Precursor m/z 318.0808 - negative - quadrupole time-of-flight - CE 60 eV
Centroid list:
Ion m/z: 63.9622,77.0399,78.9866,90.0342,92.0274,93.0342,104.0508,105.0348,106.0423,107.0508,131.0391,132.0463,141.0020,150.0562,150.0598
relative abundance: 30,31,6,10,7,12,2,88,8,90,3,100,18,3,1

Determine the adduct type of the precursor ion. [M-H]-. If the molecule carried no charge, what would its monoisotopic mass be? 319.0878. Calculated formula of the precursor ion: C16H16NO4S-. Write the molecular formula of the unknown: C16H17NO4S. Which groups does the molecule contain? amide; phenol; benzene ring. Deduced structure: Cc1ccc(C(=O)NCCS(=O)(=O)c2ccccc2)c(O)c1.
